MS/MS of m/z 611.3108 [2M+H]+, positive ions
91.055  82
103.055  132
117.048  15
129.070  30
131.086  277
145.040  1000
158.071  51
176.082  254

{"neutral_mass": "305.1528", "formula": "C19H19N3O", "smiles": "CN(CC1(c2ccccc2)CC1)C(=O)c1cccc2cn[nH]c12", "instrument": "Bruker timsTOF Pro 2", "collision_energy": "60 eV", "ccs": "234.4"}
